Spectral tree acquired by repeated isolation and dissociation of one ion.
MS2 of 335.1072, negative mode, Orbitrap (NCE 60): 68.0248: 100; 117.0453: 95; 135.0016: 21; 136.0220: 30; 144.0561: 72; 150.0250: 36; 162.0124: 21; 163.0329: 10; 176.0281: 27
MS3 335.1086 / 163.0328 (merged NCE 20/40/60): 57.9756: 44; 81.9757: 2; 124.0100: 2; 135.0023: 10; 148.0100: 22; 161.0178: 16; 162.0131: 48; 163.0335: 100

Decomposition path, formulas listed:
C17H15N6S-, minus C9H8N4 gives C8H7N2S-
1. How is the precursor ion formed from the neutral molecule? [M-H]-
2. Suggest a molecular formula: C17H16N6S
3. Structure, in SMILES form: CCc1cc2c(NCc3ccc(-n4cncn4)cc3)ncnc2s1
